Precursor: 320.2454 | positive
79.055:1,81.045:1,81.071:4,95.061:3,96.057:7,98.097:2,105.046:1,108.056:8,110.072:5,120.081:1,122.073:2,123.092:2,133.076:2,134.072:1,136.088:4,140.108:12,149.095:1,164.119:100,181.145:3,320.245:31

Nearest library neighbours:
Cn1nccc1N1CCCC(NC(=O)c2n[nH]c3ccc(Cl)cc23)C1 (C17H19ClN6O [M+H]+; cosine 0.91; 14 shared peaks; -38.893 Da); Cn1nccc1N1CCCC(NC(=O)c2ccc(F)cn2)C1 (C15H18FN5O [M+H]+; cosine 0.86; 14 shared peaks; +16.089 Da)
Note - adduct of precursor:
[M+H]+
Provide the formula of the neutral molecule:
C17H29N5O
Key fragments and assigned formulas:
164.119 C9H14N3+; 140.108 C8H14NO+; 110.072 C5H8N3+; 108.056 C5H6N3+; 96.057 C4H6N3+
Proposed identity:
N-(4-{[1-(1-methyl-1H-pyrazol-5-yl)piperidin-3-yl]amino}cyclohexyl)acetamide
Output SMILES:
CC(=O)NC1CCC(NC2CCCN(c3ccnn3C)C2)CC1
Instrument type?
Bruker timsTOF Pro 2
Energy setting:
stepped 20/40/60 eV
Collision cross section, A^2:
186.3
